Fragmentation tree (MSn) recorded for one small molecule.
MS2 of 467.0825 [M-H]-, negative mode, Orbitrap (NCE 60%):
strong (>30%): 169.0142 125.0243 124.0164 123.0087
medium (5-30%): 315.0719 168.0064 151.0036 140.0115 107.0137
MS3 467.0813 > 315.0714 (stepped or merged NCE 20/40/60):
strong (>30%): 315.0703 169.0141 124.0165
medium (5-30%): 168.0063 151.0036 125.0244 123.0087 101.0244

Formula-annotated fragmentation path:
C20H19O13- -(C7H4O4)-> C13H15O9-
Q: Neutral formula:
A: C20H20O13
Q: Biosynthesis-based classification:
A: Shikimates and Phenylpropanoids; Phenolic acids (C6-C1); Gallotannins
Q: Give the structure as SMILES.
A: O=C(OCC1OCC(OC(=O)c2cc(O)c(O)c(O)c2)C(O)C1O)c1cc(O)c(O)c(O)c1
Q: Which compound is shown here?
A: Ginnalin a
Q: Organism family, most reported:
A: Sapindaceae
